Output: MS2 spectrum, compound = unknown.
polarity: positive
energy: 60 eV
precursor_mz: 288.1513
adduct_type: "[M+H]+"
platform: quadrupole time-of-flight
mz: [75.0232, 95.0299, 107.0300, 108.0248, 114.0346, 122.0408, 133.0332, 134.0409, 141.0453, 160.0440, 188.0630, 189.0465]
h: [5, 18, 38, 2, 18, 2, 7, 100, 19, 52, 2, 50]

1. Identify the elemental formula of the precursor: C16H19FN3O+
2. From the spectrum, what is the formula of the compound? C16H18FN3O
3. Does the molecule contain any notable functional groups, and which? amide; benzene ring; pyrazole; aryl fluoride
4. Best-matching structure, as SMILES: CCN(C(=O)c1ccn(-c2cccc(F)c2)n1)C1CCC1
